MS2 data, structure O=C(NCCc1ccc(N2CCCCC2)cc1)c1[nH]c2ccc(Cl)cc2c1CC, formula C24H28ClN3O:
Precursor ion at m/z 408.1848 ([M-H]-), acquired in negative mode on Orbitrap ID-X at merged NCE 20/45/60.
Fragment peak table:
41.9982 / 6 (CNO-); 163.0192 / 7; 178.0426 / 65 (C10H9ClN-); 221.0481 / 25 (C11H10ClN2O-); 408.1831 / 100 (C24H27ClN3O-)
